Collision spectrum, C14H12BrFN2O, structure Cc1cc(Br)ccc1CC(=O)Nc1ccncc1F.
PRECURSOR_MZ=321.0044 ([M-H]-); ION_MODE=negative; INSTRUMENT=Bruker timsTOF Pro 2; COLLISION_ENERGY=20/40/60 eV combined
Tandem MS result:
78.9180, 100 [Br-]
111.0359, 8 [C5H4FN2-]
182.9818, 34 [C8H8Br-]
208.9619, 4 [C9H6BrO-]
300.9971, 25 [C14H10BrN2O-]
321.0043, 53 [C14H11BrFN2O-]
CCS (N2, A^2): 165.6
